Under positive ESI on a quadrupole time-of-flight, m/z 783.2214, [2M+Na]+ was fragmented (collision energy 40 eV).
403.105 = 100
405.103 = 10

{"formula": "C16H20N4O5S", "rdbe": "9"}
